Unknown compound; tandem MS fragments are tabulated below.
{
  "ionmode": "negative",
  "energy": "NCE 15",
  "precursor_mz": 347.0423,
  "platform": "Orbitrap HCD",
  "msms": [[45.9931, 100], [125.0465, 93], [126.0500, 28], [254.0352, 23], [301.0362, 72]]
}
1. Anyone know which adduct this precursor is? [M+HCOO]-
2. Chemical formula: C8H7F5N4O3
3. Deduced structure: O=C(Cn1ccnc1[N+](=O)[O-])NCC(F)(F)C(F)(F)F
4. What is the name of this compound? EF-5
